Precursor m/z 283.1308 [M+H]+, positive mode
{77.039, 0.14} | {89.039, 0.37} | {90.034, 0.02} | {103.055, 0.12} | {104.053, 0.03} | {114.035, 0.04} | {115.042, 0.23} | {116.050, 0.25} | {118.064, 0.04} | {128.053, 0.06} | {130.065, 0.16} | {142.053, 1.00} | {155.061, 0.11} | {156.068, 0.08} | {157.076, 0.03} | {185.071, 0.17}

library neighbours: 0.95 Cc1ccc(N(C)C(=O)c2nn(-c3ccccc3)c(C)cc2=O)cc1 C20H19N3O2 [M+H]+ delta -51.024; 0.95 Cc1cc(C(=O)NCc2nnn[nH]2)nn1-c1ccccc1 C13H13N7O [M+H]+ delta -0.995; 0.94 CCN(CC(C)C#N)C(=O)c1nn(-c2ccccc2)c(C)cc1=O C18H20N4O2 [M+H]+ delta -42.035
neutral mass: 282.1229
formula: C14H14N6O
name: 5-methyl-N-(4-methyl-4H-1,2,4-triazol-3-yl)-1-phenyl-1H-pyrazole-3-carboxamide
smiles: Cc1cc(C(=O)Nc2nncn2C)nn1-c1ccccc1
instrument: Bruker timsTOF Pro 2
collision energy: 60 eV
ccs: 168.2
